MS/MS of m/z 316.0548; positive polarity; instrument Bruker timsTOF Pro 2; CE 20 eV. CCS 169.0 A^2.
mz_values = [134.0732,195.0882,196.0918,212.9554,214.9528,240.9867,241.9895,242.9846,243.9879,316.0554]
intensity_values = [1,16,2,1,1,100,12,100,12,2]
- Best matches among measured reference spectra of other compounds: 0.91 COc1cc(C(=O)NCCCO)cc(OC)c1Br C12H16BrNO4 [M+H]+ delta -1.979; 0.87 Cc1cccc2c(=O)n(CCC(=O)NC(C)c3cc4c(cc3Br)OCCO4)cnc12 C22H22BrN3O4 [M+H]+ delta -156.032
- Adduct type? [M+H]+
- Suggest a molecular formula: C13H18BrNO3
- Formula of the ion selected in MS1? C13H19BrNO3+
- Exercise: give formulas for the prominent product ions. 240.9867 C10H10BrO2+, 195.0882 C10H13NO3+
- Proposed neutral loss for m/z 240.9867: C3H9NO
- Any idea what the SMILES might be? CC(CO)NCc1cc(Br)c2c(c1)OCCCO2
